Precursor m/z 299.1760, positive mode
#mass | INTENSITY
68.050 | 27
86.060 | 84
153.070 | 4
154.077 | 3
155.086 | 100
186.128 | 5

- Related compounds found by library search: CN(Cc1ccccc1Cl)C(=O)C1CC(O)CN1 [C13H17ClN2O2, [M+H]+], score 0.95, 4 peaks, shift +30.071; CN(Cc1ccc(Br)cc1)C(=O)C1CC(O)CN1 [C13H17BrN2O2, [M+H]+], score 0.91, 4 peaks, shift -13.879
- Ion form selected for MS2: [M+H]+
- Exact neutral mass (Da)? 298.1681
- Formula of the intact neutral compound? C18H22N2O2
- Major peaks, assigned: 186.128 C13H16N+; 155.086 C12H11+; 153.070 C12H9+; 86.060 C4H8NO+; 68.050 C4H6N+
- What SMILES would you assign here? C(CN(C)C(=O)C1CC(O)CN1)c1cccc2ccccc12
- Which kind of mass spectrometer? Bruker timsTOF Pro 2
- CE: 40 eV
- Collision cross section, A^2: 164.7
